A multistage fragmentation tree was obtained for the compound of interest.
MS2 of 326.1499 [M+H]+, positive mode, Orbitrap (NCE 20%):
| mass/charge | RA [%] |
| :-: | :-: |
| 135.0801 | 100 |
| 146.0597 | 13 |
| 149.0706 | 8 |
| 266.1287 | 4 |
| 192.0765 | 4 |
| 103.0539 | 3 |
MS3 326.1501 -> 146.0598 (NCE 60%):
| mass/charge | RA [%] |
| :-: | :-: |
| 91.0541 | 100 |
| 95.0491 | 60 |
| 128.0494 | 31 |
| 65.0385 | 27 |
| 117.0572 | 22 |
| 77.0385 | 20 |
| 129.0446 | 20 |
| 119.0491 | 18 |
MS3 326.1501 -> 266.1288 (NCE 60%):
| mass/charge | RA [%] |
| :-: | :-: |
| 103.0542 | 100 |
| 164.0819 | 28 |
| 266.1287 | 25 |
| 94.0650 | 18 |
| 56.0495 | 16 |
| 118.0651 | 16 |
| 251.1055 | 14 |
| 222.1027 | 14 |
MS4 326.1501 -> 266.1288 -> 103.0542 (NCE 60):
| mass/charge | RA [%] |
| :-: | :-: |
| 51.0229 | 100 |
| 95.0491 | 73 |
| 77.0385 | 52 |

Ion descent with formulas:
C18H20N3O3+ -(C2H4O2)-> C16H16N3O+ -(C8H9N3O)-> C8H7+
1. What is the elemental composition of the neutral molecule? C18H19N3O3
2. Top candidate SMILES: COC(C)(c1ccccc1)c1nc(-c2ccc(C)n(C)c2=O)no1
